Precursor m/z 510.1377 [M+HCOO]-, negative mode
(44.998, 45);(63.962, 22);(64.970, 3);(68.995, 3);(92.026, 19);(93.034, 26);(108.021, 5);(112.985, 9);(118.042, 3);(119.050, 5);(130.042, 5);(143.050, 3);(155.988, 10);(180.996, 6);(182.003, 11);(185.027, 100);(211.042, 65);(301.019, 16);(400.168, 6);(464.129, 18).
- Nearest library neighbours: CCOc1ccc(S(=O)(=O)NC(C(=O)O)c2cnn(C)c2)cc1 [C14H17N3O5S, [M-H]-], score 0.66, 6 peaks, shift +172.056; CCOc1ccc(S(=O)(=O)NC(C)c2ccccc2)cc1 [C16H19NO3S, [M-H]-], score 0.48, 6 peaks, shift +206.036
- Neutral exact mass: 465.1392
- Suggest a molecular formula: C21H27N3O5S2
- Top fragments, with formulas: 400.168 C21H26N3O3S-; 93.034 C6H5O-; 63.962 O2S-
- Compound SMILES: CCOc1ccc(S(=O)(=O)C2CS(=O)(=O)CC2N2CCN(c3ccccn3)CC2)cc1
- Which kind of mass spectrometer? Orbitrap ID-X, MSn scans merged into one pseudo-MS2
- Which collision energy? merged NCE 15/20/40/60
